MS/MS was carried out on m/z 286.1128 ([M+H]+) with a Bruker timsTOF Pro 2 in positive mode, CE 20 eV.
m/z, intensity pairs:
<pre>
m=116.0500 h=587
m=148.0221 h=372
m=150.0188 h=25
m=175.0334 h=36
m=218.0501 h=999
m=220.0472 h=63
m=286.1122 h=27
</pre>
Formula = C14H15N5S
Smiles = N#Cc1ccc(CSc2nnnn2C2CCCC2)cc1
